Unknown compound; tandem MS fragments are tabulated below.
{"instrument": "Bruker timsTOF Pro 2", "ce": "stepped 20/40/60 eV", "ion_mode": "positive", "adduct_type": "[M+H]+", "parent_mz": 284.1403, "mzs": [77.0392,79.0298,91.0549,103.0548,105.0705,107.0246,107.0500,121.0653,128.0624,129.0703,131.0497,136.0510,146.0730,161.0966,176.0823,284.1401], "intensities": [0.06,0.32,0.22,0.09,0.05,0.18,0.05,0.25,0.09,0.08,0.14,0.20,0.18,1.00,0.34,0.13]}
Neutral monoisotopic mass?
283.1321
m/z 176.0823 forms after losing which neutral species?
C7H8O
Which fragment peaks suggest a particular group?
91.0549 = benzyl/tropylium
Neutral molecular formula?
C16H17N3O2
Any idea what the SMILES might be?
COc1ccc(C2CCN(C(=O)c3cnccn3)C2)cc1
